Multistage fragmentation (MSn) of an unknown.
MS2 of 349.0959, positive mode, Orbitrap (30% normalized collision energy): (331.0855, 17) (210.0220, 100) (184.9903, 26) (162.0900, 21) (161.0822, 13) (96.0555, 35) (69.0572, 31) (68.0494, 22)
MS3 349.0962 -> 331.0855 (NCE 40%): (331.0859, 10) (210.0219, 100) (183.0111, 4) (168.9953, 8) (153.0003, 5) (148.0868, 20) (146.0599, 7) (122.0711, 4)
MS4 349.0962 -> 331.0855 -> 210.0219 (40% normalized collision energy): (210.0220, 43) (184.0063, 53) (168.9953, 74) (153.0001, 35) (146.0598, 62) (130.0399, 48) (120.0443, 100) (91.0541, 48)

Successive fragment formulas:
C15H17N4O4S+ -(H2O)-> C15H15N4O3S+ -(C6H7N3)-> C9H8NO3S+
ADDUCT	[M+H]+
FORMULA	C15H16N4O4S
SMILES	O=C(O)c1ccccc1S(=O)(=O)N1CCN(c2cnccn2)CC1
